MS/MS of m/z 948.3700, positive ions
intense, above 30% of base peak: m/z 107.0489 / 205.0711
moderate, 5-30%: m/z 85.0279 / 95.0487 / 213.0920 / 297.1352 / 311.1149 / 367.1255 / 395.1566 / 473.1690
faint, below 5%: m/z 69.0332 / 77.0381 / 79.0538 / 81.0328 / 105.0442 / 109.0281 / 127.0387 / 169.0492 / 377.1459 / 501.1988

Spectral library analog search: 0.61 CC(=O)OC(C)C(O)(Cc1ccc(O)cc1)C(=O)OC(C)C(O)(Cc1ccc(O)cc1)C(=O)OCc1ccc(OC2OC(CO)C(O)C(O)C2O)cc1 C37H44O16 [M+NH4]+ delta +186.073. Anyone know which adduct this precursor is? [M+NH4]+. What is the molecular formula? C42H58O23. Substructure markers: 107.0489 = hydroxybenzyl, 77.0381 = phenyl. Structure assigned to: Gymnoside III. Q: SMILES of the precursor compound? CC(=O)OCC1OC(OC(CC(=O)OCc2ccc(OC3OC(CO)C(O)C(O)C3O)cc2)(CC(C)C)C(=O)OCc2ccc(OC3OC(CO)C(O)C(O)C3O)cc2)C(O)C(O)C1O. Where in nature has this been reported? Gymnadenia conopsea. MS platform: Orbitrap ID-X. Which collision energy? merged NCE 15/20/60.
